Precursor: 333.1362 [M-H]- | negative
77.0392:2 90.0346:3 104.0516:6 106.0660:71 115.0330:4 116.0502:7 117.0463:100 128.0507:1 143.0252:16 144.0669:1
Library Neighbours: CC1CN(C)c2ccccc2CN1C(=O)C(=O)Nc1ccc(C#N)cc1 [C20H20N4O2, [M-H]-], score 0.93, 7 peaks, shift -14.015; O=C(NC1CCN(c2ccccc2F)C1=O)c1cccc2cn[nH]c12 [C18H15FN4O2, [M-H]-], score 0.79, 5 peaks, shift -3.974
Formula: C19H18N4O2
Fragments: 143.0252 C8H3N2O-, 117.0463 C7H5N2-, 116.0502 C8H6N-, 106.0660 C7H8N-, 104.0516 C7H6N-
Rdbe: 13
Groups: amide, aniline nitrogen, nitrile, benzene ring
Smiles: c1cccc2c1CN(C(=O)C(=O)Nc1cccc(C#N)c1)CCN2C
Instrument: Bruker timsTOF Pro 2
Collision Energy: 60 eV
Ccs: 185.8
